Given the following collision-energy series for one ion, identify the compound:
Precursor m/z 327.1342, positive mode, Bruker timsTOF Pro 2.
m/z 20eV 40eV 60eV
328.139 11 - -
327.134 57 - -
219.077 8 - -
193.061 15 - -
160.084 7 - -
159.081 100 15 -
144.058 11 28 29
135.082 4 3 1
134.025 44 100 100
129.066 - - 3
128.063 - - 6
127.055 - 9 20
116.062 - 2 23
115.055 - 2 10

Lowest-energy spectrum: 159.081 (C11H11O+) on top. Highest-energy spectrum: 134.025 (C7H4NO2+) on top.
1. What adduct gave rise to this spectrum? [M+H]+
2. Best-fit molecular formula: C18H18N2O4
3. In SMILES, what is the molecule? COc1cccc(C2CC(O)CN2C(=O)c2cc(C#N)oc2C)c1
